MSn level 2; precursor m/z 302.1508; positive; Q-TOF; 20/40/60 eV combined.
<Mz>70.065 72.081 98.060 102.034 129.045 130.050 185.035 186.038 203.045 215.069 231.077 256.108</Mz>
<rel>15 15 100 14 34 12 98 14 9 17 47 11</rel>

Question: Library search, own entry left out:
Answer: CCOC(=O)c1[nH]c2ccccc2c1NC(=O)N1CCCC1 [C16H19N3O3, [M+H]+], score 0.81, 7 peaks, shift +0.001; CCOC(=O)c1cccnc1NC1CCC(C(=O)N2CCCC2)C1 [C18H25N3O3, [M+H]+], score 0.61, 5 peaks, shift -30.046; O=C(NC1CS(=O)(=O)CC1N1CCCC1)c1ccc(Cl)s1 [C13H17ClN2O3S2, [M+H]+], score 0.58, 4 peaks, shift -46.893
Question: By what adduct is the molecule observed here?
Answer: [M+H]+
Question: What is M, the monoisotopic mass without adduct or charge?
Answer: 301.1426
Question: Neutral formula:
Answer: C16H19N3O3
Question: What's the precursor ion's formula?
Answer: C16H20N3O3+
Question: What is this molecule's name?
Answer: ethyl 3-{[methyl(prop-2-en-1-yl)carbamoyl]amino}-1H-indole-2-carboxylate
Question: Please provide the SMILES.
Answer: C=CCN(C)C(=O)Nc1c(C(=O)OCC)[nH]c2ccccc12
